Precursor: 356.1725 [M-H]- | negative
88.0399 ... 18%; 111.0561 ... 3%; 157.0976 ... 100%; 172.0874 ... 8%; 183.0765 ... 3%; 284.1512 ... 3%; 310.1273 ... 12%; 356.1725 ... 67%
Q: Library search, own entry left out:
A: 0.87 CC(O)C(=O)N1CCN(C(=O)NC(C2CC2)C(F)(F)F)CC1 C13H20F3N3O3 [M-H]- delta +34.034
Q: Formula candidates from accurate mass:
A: C18H23N5O3 (-0.9 ppm), C17H31Cl2F2N (-1.1 ppm), C14H27F3N3O2P (+1.3 ppm), C13H24ClN9O (+1.5 ppm), C10H25ClFN9O2 (-1.7 ppm); 22 CHNOPSFCl formulas within 5 ppm
Q: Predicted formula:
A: C18H23N5O3
Q: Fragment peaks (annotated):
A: 172.0874 C10H10N3-, 157.0976 C7H13N2O2-, 88.0399 C3H6NO2-
Q: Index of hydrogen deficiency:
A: 10
Q: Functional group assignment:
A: amide; alcohol; urea; benzene ring; piperazine; pyrazole
Q: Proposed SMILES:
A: c1ccc(-n2ccc(C)n2)c(NC(=O)N2CCN(C(=O)C(C)O)CC2)c1
Q: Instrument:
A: Orbitrap ID-X
Q: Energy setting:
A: NCE 20
